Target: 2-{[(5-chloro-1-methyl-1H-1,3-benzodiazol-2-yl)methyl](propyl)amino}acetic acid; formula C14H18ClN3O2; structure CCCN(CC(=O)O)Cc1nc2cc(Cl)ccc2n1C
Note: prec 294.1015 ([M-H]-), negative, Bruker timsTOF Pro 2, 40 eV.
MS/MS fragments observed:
strong (>30%): 164.014 179.039 [C9H8ClN2-]
medium (5-30%): 165.022 [C8H6ClN2-]
weak (<5%): 220.062
CCS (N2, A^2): 172.7
